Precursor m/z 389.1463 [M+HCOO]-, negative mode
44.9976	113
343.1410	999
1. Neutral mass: 344.1485
2. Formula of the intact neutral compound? C17H20N4O4
3. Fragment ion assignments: 343.1410 C17H19N4O4-
4. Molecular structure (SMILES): c1(C(=O)NC2CN(c3cnccn3)C2)cc(OC)c(OC)c(OC)c1
5. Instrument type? Orbitrap ID-X
6. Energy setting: NCE 15
